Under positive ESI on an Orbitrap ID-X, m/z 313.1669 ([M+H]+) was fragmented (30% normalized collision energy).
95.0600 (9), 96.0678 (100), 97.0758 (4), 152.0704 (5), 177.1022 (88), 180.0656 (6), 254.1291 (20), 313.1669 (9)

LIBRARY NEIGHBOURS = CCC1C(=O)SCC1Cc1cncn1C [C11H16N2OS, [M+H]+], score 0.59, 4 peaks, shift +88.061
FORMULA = C17H20N4O2
PRECURSOR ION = C17H21N4O2+
SMILES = CC(=O)Nc1c(OCc2cncn2C)n(C)c2c(C)cccc12
